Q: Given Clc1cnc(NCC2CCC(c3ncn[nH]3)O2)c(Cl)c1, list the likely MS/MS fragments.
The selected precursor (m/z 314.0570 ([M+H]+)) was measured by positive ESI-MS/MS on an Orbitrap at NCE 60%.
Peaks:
Peak,M/Z,relative abundance
1,43.0291,20
2,65.0385,11
3,70.0398,26
4,80.0493,19
5,92.0494,12
6,96.0555,29
7,98.0348,70
8,100.0504,16
9,107.0603,14
10,108.0555,100
11,124.0869,17
12,134.0713,61
13,161.9747,12
14,162.9825,22
15,163.9666,28
16,165.0216,45
17,166.0294,10
18,174.9826,76
19,186.9826,15
20,200.9982,83
